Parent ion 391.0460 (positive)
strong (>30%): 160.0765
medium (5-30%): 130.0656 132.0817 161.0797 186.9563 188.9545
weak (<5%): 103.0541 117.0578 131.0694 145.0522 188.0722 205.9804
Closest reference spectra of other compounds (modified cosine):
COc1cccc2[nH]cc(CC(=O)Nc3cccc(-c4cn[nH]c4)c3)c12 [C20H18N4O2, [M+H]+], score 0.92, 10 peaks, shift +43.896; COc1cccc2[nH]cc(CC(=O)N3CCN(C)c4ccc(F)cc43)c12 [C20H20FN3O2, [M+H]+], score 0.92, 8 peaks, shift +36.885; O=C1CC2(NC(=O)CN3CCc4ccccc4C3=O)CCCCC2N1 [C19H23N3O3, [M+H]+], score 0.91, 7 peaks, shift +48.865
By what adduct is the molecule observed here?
[M+H]+
Uncharged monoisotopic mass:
390.0379
Identify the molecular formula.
C18H16BrFN2O2
Key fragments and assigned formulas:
186.9563 C7H5BrF+, 130.0656 C9H8N+
Which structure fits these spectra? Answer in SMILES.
COc1cccc2[nH]cc(CC(=O)NCc3cc(Br)ccc3F)c12
MS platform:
Bruker timsTOF Pro 2
CE:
40 eV
CCS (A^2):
182.2
